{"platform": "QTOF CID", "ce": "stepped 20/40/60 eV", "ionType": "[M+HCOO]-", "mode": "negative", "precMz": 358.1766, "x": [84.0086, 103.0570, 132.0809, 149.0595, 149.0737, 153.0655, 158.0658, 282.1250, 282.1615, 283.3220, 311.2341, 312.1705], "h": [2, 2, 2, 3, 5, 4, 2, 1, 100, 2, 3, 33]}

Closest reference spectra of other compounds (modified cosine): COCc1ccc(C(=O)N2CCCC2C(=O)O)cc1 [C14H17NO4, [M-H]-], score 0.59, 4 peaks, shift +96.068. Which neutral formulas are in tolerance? C18H23N3O2 (-2.0 ppm), C10H24FN5O5 (+7.2 ppm), C16H28NO3P (-7.3 ppm), C17H28ClNO2 (-7.9 ppm); 24 CHNOPSFCl formulas within 10 ppm. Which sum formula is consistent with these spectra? C18H23N3O2. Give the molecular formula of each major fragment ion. 312.1705 C18H22N3O2-; 282.1615 C17H20N3O-. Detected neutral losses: CH2O2 (formic acid from the adduct) to 312.1705. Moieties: amide, alcohol, benzene ring, pyrazole. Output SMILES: Cc1n[nH]c(C)c1C(C)C(=O)N1CC(CO)(c2ccccc2)C1.
